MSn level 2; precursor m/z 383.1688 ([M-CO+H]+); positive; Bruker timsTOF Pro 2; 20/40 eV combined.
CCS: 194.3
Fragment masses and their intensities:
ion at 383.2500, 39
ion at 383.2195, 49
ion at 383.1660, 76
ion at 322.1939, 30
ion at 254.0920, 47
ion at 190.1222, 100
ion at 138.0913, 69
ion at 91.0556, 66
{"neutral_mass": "410.1566", "formula": "C19H21F3N4O3", "precursor_ion": "C18H22F3N4O2+", "fragments": "190.1222 C12H16NO+; 138.0913 C8H12NO+", "smiles": "COC1(c2nc(CC(F)(F)F)no2)CCN(CCOc2cccc(C#N)c2)CC1"}
